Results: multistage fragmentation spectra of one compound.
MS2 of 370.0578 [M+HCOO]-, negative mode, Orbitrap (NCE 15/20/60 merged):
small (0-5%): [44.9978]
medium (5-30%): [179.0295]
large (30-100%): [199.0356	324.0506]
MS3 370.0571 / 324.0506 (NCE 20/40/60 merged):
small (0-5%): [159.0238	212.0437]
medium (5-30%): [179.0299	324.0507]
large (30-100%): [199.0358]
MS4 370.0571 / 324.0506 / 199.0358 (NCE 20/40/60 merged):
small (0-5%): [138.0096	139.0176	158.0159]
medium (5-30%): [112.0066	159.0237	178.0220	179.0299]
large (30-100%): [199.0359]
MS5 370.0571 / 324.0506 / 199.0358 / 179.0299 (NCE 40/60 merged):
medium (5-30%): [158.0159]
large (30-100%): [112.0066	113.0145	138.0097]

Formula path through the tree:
C16H12ClF3N3O2-, minus CH2O2 gives C15H10ClF3N3-
formula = C15H11ClF3N3
smiles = Nc1nc2cc(C(F)(F)F)ccc2n1Cc1ccc(Cl)cc1
